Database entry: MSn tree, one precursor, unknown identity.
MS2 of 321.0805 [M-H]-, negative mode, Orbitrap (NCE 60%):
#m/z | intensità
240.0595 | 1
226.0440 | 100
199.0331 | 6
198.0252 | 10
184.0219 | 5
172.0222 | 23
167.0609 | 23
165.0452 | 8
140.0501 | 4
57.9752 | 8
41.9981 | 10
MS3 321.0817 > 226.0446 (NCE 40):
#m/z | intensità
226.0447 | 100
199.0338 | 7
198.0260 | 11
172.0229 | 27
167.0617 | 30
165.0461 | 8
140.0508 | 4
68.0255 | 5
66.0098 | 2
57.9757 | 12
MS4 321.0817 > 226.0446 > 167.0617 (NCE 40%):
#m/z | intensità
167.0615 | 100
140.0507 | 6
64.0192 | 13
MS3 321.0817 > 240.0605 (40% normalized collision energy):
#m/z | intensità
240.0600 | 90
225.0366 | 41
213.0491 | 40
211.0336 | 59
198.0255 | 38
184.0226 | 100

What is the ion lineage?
C17H13N4OS- -(C5H5NO)-> C12H8N3S- -(CHNS)-> C11H7N2-
C17H13N4OS- -(C4H3NO)-> C13H10N3S-
formula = C17H14N4OS
smiles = Cc1ocnc1CNc1ncnc2sc(-c3ccccc3)cc12
